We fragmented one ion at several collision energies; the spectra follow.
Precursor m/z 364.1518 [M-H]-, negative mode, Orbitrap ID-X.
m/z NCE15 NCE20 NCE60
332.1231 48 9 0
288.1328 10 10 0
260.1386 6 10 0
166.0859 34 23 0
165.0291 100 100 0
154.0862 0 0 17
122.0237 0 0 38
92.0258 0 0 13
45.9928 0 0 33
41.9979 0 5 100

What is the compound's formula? C17H23N3O6
Structure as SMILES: COC(=O)C(CC(C)C)NC(=O)CCNC(=O)c1ccc([N+](=O)[O-])cc1
